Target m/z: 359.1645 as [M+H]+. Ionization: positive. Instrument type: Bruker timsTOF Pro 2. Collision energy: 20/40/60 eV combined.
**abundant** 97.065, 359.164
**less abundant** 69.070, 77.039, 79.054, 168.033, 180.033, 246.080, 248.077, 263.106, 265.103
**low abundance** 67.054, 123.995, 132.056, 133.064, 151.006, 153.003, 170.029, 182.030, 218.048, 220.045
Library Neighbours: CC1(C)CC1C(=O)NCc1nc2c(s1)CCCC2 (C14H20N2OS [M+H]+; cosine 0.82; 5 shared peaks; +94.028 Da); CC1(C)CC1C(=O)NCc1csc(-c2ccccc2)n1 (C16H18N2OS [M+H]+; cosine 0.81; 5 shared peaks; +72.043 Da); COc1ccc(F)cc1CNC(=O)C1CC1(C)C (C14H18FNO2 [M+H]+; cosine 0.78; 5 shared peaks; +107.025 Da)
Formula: C19H23ClN4O
Smiles: Cc1nc(N2CC3CC(NC(=O)C4CC4(C)C)C3C2)c(Cl)cc1C#N
